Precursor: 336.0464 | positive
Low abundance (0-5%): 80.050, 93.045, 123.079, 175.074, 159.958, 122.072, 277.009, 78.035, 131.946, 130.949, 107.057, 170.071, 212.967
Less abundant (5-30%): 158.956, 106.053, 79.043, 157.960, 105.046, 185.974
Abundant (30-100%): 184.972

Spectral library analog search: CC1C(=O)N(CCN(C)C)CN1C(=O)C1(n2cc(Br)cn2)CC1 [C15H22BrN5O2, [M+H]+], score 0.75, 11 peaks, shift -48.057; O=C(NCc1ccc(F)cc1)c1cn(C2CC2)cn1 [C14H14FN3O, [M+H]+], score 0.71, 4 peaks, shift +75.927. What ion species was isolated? [M+H]+. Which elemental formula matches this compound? C13H14BrN5O. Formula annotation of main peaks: 184.972 C6H6BrN2+; 158.956 C4H4BrN2+; 106.053 C6H6N2+. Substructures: amide, pyrazole, aryl bromide. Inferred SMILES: n1ccncc1CN(C)C(=O)C1(n2cc(Br)cn2)CC1. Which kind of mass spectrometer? Bruker timsTOF Pro 2. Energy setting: 40 eV. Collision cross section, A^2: 164.6.
